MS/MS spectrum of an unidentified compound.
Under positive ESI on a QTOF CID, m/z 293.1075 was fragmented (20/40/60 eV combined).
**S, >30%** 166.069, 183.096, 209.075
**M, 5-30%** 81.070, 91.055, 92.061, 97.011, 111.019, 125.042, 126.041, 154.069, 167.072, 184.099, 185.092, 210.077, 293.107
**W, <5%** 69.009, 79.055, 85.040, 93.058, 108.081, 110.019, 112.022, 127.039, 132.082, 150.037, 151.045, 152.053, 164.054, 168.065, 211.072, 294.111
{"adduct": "[M+H]+", "neutral_mass": "292.0994", "precursor_ion": "C13H17N4O2S+", "fragments": "209.075 C10H13N2OS+, 183.096 C9H15N2S+, 166.069 C9H12NS+, 125.042 C7H9S+, 111.019 C4H3N2O2+", "formula": "C13H16N4O2S", "rdbe": "8", "groups": "urea; thiazole", "smiles": "N(C(=O)NCC1CCCc2sc(C)nc21)c1ccon1"}
